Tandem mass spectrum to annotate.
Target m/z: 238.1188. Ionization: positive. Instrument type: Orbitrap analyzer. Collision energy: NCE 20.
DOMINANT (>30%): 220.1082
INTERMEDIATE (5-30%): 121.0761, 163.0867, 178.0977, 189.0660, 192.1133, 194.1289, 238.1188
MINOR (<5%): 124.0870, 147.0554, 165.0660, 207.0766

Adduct [M+H]+ -> M = 238.1188 - 1.0073 = 237.1115 Da
Tolerance 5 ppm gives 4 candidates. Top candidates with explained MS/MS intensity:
C11H15N3O3 +0.8 ppm, 93%
C9H17F2N3S +1.7 ppm, 1%
C8H16FN3O4 -4.1 ppm, 0%
C6H16ClN7O +4.4 ppm, 14%
m/z 194.1289 fits C11H15N3O3 (as C10H16N3O+) and rules out C6H16ClN7O.
Top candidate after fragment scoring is C11H15N3O3 at +0.8 ppm with RDBE 6.
Product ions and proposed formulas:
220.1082 C11H14N3O2+, loss of water (H2O)
194.1289 C10H16N3O+, loss of carbon dioxide (CO2)
192.1133 C10H14N3O+, loss of formic acid (or H2O + CO) (CH2O2)
189.0660 C10H9N2O2+, loss of CH7NO
178.0977 C9H12N3O+, loss of C2H4O2
163.0867 C9H11N2O+, loss of C2H5NO2
147.0554 C8H7N2O+, loss of C3H9NO2
121.0761 C7H9N2+, loss of C4H7NO3
Compound: CN1C(=O)CCC(C(=O)O)C1c1cnn(C)c1; Formula: C11H15N3O3
Spatial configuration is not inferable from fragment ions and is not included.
